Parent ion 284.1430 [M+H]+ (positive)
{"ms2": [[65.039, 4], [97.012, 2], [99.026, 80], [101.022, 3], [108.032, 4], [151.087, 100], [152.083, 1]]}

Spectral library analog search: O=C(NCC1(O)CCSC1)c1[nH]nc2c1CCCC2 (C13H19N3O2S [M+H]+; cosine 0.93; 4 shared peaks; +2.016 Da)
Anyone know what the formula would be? C13H21N3O2S
Which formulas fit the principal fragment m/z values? 151.087 C8H11N2O+, 108.032 C5H4N2O+, 99.026 C5H7S+, 65.039 C5H5+
For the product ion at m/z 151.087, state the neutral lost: C5H11NOS
Anyone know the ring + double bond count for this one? 5
Identify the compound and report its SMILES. CC(C)Cc1cc(C(=O)NCC2(O)CCSC2)[nH]n1
Instrument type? Bruker timsTOF Pro 2
Which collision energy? 40 eV
Collision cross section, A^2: 170.4
